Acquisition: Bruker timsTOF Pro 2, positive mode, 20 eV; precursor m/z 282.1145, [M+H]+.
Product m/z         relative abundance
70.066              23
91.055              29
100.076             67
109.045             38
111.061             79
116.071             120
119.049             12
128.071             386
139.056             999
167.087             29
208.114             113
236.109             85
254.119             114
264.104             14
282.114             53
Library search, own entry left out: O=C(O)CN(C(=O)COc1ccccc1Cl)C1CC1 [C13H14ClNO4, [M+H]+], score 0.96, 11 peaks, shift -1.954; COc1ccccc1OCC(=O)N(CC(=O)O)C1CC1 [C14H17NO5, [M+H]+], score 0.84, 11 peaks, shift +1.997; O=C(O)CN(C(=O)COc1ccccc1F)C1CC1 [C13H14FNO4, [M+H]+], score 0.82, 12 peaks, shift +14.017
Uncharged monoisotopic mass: 281.1063
Anyone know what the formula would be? C14H16FNO4
Which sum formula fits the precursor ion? C14H17FNO4+
Note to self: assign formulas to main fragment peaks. 139.056 C8H8FO+, 128.071 C6H10NO2+, 116.071 C5H10NO2+
Neutral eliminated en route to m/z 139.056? C6H9NO3
Give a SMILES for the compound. Cc1ccc(F)c(OCC(=O)N(CC(=O)O)C2CC2)c1
